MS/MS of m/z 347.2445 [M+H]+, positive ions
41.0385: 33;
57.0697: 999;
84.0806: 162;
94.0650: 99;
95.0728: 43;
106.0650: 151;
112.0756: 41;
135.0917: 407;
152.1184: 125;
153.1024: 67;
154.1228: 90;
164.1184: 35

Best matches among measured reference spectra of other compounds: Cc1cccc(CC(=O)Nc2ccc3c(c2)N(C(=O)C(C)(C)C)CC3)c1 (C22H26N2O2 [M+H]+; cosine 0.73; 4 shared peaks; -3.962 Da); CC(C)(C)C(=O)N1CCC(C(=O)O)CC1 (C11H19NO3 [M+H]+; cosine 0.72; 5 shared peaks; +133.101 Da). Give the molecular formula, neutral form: C19H30N4O2. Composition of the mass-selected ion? C19H31N4O2+. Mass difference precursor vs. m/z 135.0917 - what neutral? C11H20N2O2. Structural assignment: CN(C)c1cccc(CNC(=O)C2CCCN(C(=O)C(C)(C)C)C2)n1. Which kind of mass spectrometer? Orbitrap ID-X. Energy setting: 60% (normalized).
